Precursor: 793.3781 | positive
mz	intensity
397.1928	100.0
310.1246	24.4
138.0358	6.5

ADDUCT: [2M+H]+
FORMULA: C23H25FN2O3
NAME: N-[3-fluoro-4-(morpholine-4-carbonyl)phenyl]-2-(1,2,3,4-tetrahydronaphthalen-1-yl)acetamide
SMILES: O=C(CC1CCCc2ccccc21)Nc1ccc(C(=O)N2CCOCC2)c(F)c1
INSTRUMENT: Bruker timsTOF Pro 2
COLLISION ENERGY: 20/40/60 eV combined
CCS: 278.2
